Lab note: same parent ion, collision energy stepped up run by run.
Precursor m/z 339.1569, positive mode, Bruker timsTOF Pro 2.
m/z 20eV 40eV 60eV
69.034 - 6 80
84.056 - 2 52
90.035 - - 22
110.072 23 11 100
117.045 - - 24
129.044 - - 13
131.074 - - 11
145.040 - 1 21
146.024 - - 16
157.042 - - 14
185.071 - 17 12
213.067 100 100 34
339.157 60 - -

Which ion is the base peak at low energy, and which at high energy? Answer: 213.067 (C12H9N2O2+) and 110.072 (C5H8N3+), respectively.
Which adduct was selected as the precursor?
[M+H]+
Elemental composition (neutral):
C17H18N6O2
What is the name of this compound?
3-(5-cyclopropyl-1,2,4-oxadiazol-3-yl)-N-[1-(1-methyl-1H-1,2,4-triazol-5-yl)ethyl]benzamide
Structural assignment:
c1(-c2noc(C3CC3)n2)cccc(C(=O)NC(C)c2ncnn2C)c1
